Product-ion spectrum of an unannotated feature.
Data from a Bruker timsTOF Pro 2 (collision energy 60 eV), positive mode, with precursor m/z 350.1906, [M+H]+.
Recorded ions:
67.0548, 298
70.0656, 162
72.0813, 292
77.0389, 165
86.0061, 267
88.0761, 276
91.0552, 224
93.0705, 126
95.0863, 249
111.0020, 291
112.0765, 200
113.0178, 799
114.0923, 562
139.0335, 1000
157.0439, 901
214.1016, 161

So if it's [M+H]+, the molecule itself is 350.1906 - 1.0073 = 349.1833 Da.
Formula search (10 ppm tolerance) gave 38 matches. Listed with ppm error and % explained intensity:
C15H28FN3O3S -0.6 ppm, 100%
C18H27N3O2S +2.7 ppm, 100%
C17H29ClFNO3 +3.8 ppm, 89%
C11H24FN9OS +7.1 ppm, 100%
Rather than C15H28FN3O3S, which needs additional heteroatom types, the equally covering C18H27N3O2S is selected (+2.7 ppm, RDBE 7).
Taking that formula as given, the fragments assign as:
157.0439 C6H9N2OS+, loss of C12H19NO
139.0335 C6H7N2S+, loss of C12H21NO2
114.0923 C6H12NO+, loss of C12H16N2OS
113.0178 C4H5N2S+, loss of C14H23NO2
111.0020 C4H3N2S+, loss of C14H25NO2
88.0761 C4H10NO+, loss of C14H18N2OS
86.0061 C3H4NS+, loss of C15H24N2O2
72.0813 C4H10N+, loss of C14H18N2O2S
67.0548 C5H7+, loss of C13H21N3O2S
Bond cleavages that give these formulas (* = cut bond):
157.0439 *CC(=O)N(C*)c1nccs1
114.0923 *CC1CN(C)CCO1
113.0178 *CN(*)c1nccs1
111.0020 *CN(*)c1nccs1
Result: 3,3-dicyclopropyl-N-[(4-methylmorpholin-2-yl)methyl]-N-(1,3-thiazol-2-yl)propanamide | C18H27N3O2S | CN1CCOC(CN(C(=O)CC(C2CC2)C2CC2)c2nccs2)C1
